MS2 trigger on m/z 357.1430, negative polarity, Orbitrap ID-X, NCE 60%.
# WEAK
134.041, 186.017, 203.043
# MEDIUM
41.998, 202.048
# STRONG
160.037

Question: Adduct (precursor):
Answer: [M-H]-
Question: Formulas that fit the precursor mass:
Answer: C17H21F3N2O3 (-0.4 ppm), C20H20F2N2O2 (+2.8 ppm), C12H19FN8O4 (-2.9 ppm), C14H22N4O7 (+4.0 ppm); 38 CHNOPSFCl formulas within 5 ppm
Question: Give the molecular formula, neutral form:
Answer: C17H21F3N2O3
Question: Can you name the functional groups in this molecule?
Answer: amide, alcohol, benzene ring, trifluoromethyl
Question: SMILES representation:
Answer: CC(=O)Nc1cc(C(=O)NC2CCC(CO)CC2)cc(C(F)(F)F)c1
